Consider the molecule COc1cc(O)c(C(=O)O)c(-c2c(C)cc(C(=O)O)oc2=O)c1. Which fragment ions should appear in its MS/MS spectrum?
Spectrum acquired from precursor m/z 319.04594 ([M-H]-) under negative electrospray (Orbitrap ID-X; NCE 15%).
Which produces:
231.06557; 26 / 247.06014; 100 / 275.05508; 10 / 319.04434; 4
